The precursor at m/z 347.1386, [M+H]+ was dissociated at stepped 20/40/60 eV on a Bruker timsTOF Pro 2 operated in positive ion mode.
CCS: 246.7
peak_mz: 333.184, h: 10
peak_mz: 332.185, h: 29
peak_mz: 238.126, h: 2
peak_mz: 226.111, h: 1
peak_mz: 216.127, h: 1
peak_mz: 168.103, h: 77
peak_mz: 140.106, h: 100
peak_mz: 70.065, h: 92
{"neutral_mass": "346.1304", "candidate_formulas": "C12H28FN2O2PS2 (-0.2 ppm), C16H18F4N2O2 (+2.6 ppm), C14H24ClN4O2P (-3.5 ppm), C22H16F2N2 (+9.2 ppm); 78 CHNOPSFCl formulas within 10 ppm", "formula": "C16H18F4N2O2", "fragments": "168.103 C9H14NO2+, 140.106 C8H14NO+, 70.065 C4H8N+", "name": "N-[2-fluoro-5-(trifluoromethyl)phenyl]-1-(2-methylpropanoyl)pyrrolidine-2-carboxamide", "smiles": "c1(NC(=O)C2CCCN2C(=O)C(C)C)cc(C(F)(F)F)ccc1F"}
